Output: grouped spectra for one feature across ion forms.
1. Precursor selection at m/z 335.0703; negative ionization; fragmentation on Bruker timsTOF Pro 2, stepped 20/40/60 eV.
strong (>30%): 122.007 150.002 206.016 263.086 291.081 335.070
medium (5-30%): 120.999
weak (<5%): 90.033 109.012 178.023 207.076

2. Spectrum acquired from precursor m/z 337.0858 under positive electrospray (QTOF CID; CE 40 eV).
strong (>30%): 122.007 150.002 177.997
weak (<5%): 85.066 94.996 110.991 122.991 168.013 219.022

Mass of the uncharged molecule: 336.0776 from 335.0703 as [M-H]-, 336.0785 from 337.0858 as [M+H]+.
1. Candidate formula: C15H16N2O5S
2. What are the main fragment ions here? from the [M-H]- precursor, 291.081 C14H15N2O3S-, 263.086 C13H15N2O2S-, 206.016 C9H6N2O2S-, 150.002 C7H4NOS-, 122.007 C6H4NS-
3. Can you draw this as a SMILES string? O=C(O)CN(C(=O)c1ncoc1-c1cccs1)C1CCOCC1
